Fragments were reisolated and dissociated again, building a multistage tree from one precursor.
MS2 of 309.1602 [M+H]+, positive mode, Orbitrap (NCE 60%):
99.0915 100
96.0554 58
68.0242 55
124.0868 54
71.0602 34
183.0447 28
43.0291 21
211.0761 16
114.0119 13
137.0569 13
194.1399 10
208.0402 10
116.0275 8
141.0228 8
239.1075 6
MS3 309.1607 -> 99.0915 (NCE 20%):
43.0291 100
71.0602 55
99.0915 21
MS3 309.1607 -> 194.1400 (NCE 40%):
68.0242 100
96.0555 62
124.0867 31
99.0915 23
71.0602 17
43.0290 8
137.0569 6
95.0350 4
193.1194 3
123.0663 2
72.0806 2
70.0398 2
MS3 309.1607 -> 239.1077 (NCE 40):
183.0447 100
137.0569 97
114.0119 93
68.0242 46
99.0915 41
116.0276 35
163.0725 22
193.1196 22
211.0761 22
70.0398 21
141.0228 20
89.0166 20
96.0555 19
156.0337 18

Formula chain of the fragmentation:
C12H21N8S+ -(C3H5N3S)-> C9H16N5+
Formula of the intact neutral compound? C12H20N8S
Q: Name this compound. N2,N2,N4-TRIETHYL-6-[3-(METHYLSULFANYL)-1H-1,2,4-TRIAZOL-1-YL]-1,3,5-TRIAZINE-2,4-DIAMINE
Proposed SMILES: CCNc1nc(N(CC)CC)nc(-n2cnc(SC)n2)n1
